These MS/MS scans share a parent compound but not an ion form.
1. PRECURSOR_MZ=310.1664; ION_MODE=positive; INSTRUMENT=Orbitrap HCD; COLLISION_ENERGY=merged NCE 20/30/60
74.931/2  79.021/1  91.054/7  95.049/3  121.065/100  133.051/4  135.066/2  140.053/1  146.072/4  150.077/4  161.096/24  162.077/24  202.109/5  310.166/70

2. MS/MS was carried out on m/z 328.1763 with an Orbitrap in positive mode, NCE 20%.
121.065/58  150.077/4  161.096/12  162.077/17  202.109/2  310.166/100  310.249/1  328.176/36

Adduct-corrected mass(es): 327.1697 from 310.1664 as [M+H-H2O]+; 327.1690 from 328.1763 as [M+H]+.
Chemical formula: C17H21N5O2. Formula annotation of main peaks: from the [M+H-H2O]+ precursor, 202.109 C10H12N5+, 162.077 C7H8N5+, 161.096 C11H13O+, 121.065 C8H9O+, 91.054 C7H7+. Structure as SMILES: COc1ccc(CC(C)(O)CNc2ncnc3c2ncn3C)cc1.
